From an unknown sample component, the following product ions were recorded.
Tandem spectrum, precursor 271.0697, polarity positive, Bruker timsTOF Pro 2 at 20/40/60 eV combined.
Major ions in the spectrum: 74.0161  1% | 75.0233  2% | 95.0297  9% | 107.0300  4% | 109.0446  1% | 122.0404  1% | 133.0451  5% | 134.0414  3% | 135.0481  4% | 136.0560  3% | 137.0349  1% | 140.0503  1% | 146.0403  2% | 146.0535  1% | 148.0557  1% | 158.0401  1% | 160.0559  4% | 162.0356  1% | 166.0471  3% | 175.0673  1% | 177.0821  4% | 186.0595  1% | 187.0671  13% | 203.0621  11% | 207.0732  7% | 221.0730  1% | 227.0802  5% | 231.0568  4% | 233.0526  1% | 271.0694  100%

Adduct [M+H]+ -> M = 271.0697 - 1.0073 = 270.0624 Da
32 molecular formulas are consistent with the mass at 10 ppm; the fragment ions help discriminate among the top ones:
C12H9F3N2O2 +3.0 ppm, 95%
C12H12F2N2OS -5.2 ppm, 93%
C15H8F2N2O +7.2 ppm, 86%
C7H12F2N4O3S +9.6 ppm, 95%
Fragment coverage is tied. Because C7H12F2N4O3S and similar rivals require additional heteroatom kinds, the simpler C12H9F3N2O2 is chosen (+3.0 ppm; RDBE 8).
Fragment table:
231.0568 C12H8FN2O2+, loss of F2H2
227.0802 C11H10F3N2+, loss of carbon dioxide (CO2)
207.0732 C11H9F2N2+, loss of CHFO2
203.0621 C11H8FN2O+, loss of CH2F2O
187.0671 C11H8FN2+, loss of CH2F2O2
177.0821 C10H10FN2+, loss of C2F2O2
160.0559 C10H7FN+, loss of C2H3F2NO2
All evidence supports C12H9F3N2O2 with the connectivity Cc1nn(-c2cccc(F)c2)c(C(F)F)c1C(=O)O.
